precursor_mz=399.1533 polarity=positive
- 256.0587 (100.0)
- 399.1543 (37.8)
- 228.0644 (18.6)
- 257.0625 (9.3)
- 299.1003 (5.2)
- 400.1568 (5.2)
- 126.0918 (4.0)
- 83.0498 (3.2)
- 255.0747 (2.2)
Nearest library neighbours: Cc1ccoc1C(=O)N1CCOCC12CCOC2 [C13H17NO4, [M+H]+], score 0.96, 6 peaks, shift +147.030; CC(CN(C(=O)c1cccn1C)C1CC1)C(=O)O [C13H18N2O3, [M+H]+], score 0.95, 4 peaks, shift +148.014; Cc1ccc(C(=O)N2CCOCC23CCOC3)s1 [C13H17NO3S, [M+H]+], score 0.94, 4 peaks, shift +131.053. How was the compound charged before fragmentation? [M+H]+. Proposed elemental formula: C19H21F3N2O4. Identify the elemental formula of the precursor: C19H22F3N2O4+. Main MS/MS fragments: 299.1003 C14H14F3N2O2+, 256.0587 C12H9F3NO2+, 228.0644 C13H10NO3+, 126.0918 C7H12NO+, 83.0498 C5H7O+. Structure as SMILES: O=C1CCCN1c1cc(C(=O)N2CCOCC23CCOC3)cc(C(F)(F)F)c1. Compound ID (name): 1-(3-{2,9-dioxa-6-azaspiro[4.5]decane-6-carbonyl}-5-(trifluoromethyl)phenyl)pyrrolidin-2-one. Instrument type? Bruker timsTOF Pro 2. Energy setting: 40 eV. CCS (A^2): 190.3.
